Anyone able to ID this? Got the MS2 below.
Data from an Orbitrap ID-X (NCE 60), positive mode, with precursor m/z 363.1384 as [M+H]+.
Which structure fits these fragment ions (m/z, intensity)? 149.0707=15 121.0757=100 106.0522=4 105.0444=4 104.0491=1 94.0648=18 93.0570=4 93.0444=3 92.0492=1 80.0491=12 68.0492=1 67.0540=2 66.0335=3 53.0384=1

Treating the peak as [M+H]+ leaves a neutral of 363.1384 - 1.0073 = 362.1311 Da.
Accurate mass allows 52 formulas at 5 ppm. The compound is C18H20ClFN4O (+0.4 ppm, 10 rings plus double bonds).
Formulas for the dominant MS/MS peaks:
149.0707 C8H9N2O+, loss of C10H12ClFN2
121.0757 C7H9N2+, loss of C11H12ClFN2O
106.0522 C6H6N2+, loss of C12H15ClFN2O
105.0444 C6H5N2+, loss of C12H16ClFN2O
93.0444 C5H5N2+, loss of C13H16ClFN2O
80.0491 C5H6N+, loss of C13H15ClFN3O
For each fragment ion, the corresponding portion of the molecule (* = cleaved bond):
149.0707 *C(=O)c1cnn(C)c1C1CC1
121.0757 *c1cnn(C)c1C1CC1
106.0522 *c1cnn(*)c1C1CC1
105.0444 *c1cnn(*)c1C1CC1
We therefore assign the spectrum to Cn1ncc(C(=O)NC2CCN(c3ccc(Cl)c(F)c3)C2)c1C1CC1, a compound of formula C18H20ClFN4O.
The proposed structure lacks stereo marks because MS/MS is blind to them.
